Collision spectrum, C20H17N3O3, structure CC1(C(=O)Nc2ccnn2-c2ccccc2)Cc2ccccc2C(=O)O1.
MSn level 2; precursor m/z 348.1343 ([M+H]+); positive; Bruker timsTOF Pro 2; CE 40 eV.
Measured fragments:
**s (>30%)** 115.055, 117.070, 143.051, 145.066, 160.088, 161.060, 186.067
**m (5-30%)** 106.066, 119.061, 133.029, 133.065, 133.077, 142.066, 161.084, 189.055, 302.130
CCS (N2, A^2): 178.7
